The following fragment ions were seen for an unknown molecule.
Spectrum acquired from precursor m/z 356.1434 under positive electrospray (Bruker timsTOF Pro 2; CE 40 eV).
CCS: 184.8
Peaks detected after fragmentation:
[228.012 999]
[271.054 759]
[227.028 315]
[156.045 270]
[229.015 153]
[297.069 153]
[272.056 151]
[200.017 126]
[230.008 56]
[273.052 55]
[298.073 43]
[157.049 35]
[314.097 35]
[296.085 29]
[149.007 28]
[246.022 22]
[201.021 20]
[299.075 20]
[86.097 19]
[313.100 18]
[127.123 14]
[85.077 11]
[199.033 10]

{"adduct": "[M+H]+", "formula": "C19H21N3O2S", "smiles": "CC(C)N1CCN(C(=O)c2csc(-c3cc4ccccc4o3)n2)CC1"}
